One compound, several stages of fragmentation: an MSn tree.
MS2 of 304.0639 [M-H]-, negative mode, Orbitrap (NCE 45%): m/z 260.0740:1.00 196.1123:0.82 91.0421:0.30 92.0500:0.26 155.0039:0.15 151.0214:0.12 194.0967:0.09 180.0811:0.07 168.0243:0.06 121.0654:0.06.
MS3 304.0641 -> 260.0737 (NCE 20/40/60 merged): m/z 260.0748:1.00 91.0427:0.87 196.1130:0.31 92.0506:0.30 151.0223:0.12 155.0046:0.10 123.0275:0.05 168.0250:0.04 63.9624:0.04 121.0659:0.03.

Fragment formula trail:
C15H14NO4S- -(CO2)-> C14H14NO2S-
Q: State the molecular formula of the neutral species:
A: C15H15NO4S
Q: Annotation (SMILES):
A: Cc1ccc(C)c(S(=O)(=O)Nc2ccccc2C(=O)O)c1
